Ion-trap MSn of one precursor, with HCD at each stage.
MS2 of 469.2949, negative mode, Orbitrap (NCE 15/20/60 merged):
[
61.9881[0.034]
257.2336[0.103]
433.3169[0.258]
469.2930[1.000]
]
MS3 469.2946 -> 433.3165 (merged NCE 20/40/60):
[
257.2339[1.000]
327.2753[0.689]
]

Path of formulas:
C24H42ClN4O3- -(ClH)-> C24H41N4O3-
adduct: [M+Cl]-
formula: C24H42N4O3
smiles: CCCC(=O)NC(Cc1ccc(O)cc1)C(=O)NCCCCCCCNCCCCN
name: Philanthotoxin-74
